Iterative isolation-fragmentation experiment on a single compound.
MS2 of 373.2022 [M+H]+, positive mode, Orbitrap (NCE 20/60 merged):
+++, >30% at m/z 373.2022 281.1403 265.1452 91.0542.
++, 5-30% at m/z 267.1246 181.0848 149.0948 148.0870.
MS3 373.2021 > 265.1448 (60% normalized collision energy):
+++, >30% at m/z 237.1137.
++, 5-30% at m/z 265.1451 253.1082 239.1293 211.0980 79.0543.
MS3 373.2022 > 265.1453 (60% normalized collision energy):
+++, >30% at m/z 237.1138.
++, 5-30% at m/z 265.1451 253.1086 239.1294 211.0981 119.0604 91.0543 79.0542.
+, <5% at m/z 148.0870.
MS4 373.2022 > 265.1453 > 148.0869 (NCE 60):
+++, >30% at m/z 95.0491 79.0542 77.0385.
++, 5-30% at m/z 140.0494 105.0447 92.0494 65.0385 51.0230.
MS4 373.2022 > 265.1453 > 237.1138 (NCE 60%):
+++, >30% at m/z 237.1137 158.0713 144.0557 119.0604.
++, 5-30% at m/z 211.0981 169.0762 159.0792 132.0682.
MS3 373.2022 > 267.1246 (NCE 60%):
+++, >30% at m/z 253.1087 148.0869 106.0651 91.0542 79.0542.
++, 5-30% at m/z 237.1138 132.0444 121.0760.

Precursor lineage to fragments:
C23H25N4O+ -(C7H8O)-> C16H17N4+ -(C8H7N)-> C8H10N3+
C23H25N4O+ -(C7H8O)-> C16H17N4+ -(C2H4)-> C14H13N4+
C23H25N4O+ -(C8H10)-> C15H15N4O+
Best-fit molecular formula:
C23H24N4O
Annotation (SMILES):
c1ccc(CNc2nc(N3CCOc4ccccc43)nc3c2CCCC3)cc1
